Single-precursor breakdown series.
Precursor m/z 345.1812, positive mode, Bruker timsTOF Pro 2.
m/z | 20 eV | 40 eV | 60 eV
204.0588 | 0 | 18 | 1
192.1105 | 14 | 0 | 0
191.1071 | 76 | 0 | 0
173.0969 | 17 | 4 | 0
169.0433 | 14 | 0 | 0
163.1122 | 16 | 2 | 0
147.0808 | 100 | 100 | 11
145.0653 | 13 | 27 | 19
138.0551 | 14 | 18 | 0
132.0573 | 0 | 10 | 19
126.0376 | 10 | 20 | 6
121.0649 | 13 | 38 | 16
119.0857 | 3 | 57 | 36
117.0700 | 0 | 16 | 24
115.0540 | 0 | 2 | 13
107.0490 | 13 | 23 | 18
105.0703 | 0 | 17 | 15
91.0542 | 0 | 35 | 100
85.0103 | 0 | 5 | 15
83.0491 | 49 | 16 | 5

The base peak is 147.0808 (C10H11O+) when the collision energy is low and 91.0542 (C7H7+) when it is high.
1. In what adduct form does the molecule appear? [M+H]+
2. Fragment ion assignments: 191.1071 C12H15O2+; 173.0969 C12H13O+; 163.1122 C11H15O+; 147.0808 C10H11O+; 145.0653 C10H9O+; 138.0551 C7H8NO2+; 132.0573 C9H8O+; 121.0649 C8H9O+
3. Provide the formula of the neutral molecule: C19H24N2O4
4. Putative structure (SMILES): CCc1noc(C)c1C(=O)NCc1ccc(OCC2CCCO2)cc1
